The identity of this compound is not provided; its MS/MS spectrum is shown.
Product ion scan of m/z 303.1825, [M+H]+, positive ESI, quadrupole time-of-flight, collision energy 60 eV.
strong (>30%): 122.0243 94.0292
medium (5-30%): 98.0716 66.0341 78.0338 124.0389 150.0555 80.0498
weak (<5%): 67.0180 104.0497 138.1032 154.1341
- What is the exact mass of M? 302.1743
- What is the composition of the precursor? C16H23N4O2+
- Give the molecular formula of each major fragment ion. 122.0243 C6H4NO2+; 98.0716 C4H8N3+; 94.0292 C5H4NO+; 78.0338 C5H4N+; 66.0341 C4H4N+
- Which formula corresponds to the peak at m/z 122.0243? C6H4NO2+
- What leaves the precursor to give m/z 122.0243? C10H19N3
- Deduce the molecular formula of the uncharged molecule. C16H22N4O2
- Unsaturation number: 8
- Functional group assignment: amide; pyridine; pyrazole
- Give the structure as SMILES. CCOc1ncccc1C(=O)Nc1cc(C(C)(C)C)nn1C
